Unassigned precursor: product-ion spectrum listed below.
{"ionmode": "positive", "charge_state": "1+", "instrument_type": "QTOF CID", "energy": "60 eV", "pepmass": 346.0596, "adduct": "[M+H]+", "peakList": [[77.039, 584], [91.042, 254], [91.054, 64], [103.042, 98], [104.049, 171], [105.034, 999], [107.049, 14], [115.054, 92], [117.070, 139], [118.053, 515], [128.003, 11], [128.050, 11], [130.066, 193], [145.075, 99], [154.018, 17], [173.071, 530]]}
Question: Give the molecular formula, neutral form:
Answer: C16H12ClN3O4
Question: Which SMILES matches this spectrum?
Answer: CC(Oc1ccc([N+](=O)[O-])cc1Cl)c1nnc(-c2ccccc2)o1
